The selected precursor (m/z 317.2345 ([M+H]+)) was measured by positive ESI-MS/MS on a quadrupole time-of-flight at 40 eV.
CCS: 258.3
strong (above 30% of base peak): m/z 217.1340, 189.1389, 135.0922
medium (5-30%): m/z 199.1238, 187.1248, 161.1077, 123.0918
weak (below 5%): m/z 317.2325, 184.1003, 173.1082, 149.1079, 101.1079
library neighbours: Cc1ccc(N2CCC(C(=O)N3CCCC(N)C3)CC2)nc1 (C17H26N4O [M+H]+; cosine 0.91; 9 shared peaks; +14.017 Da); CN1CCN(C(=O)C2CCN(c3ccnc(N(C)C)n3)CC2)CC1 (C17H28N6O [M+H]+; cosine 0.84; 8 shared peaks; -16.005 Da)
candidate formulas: C18H28N4O (+2.9 ppm), C17H33ClN2O (-2.9 ppm), C18H36S2 (+4.4 ppm), C11H25FN10 (+7.8 ppm), C15H32N4OS (-7.8 ppm); 10 CHNOPSFCl formulas within 10 ppm
formula: C18H28N4O
fragments: 217.1340 C13H17N2O+; 199.1238 C13H15N2+; 189.1389 C12H17N2+; 161.1077 C10H13N2+; 135.0922 C8H11N2+
smiles: CCc1ccc(N2CCC(C(=O)N3CCN(C)CC3)CC2)nc1
